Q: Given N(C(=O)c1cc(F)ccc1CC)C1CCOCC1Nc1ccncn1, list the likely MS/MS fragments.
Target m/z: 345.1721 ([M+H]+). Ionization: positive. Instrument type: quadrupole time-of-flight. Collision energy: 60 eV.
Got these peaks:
LARGE [30-100%]:
96.0564	103.0547 [C8H7+]	108.0561 [C5H6N3+]	109.0452 [C7H6F+]	123.0612 [C8H8F+]	133.0459 [C9H6F+]	151.0564 [C9H8FO+]
MEDIUM [5-30%]:
77.0389 [C6H5+]
Ion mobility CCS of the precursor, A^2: 186.1
